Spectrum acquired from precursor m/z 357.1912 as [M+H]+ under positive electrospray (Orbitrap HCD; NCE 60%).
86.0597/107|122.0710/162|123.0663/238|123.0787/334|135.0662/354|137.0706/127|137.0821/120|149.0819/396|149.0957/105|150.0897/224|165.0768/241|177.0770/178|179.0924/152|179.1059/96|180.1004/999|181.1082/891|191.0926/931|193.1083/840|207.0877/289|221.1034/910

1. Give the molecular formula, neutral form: C19H24N4O3
2. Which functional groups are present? amide; benzene ring; morpholine; pyrimidine
3. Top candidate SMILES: CC(C)c1ccc(OCC(=O)Nc2cc(N3CCOCC3)ncn2)cc1
